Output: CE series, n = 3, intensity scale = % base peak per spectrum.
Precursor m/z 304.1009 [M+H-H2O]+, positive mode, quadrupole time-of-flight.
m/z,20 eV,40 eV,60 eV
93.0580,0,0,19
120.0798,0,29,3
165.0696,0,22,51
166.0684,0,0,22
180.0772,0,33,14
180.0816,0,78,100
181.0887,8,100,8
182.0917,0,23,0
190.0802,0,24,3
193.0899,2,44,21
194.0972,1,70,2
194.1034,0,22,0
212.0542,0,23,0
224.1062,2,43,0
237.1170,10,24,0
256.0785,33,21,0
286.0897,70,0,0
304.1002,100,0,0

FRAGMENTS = 286.0897 C16H16NO2S+; 256.0785 C15H14NOS+; 212.0542 C13H10NS+; 120.0798 C8H10N+; 93.0580 C6H7N+
FORMULA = C16H19NO4S
SMILES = CCc1cccc(S(=O)(=O)Nc2cc(CO)cc(CO)c2)c1
